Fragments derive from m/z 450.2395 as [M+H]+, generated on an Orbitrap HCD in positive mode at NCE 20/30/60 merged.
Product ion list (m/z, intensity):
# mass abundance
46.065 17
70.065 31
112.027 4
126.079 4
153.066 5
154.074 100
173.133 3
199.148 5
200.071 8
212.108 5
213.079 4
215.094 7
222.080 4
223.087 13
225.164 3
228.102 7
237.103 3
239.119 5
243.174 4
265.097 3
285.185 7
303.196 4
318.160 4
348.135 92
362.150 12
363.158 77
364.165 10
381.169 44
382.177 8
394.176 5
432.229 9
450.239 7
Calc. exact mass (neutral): 449.2315. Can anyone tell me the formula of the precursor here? C26H32N3O4+. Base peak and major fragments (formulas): 432.229 C26H30N3O3+, 381.169 C21H23N3O4+, 364.165 C21H22N3O3+, 362.150 C21H20N3O3+, 348.135 C20H18N3O3+, 223.087 C14H11N2O+, 154.074 C7H10N2O2+, 70.065 C4H8N+. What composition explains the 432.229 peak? C26H30N3O3+. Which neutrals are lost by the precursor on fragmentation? H2O (water) to 432.229. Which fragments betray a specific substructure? 70.065 = pyrrolinium (proline/pyrrolidine immonium). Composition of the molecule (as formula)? C26H31N3O4. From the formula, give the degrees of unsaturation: 13. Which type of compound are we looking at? Indoles and derivatives / Pyrroloindoles. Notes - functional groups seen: lactam; alcohol; aniline nitrogen; benzene ring; piperazine; pyrrolidine. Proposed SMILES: C=CC(C)(C)C12Nc3c(ccc4c3OC(C)(C)C=C4)C1(O)CC1C(=O)N3CCCC3C(=O)N12.
